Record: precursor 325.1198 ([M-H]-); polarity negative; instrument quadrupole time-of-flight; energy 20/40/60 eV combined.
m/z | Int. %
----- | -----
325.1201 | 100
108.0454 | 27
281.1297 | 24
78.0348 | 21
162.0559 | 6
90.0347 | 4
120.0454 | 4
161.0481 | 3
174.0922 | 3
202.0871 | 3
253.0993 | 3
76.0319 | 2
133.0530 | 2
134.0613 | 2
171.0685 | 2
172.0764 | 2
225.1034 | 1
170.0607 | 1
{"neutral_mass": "326.1267", "formula": "C18H18N2O4", "groups": "carboxylic acid; amide; benzene ring; pyridine; pyrrolidine", "smiles": "O=C(O)c1ccc(C(=O)N2CCC(OCc3ccncc3)C2)cc1", "name": "4-{3-[(pyridin-4-yl)methoxy]pyrrolidine-1-carbonyl}benzoic acid"}
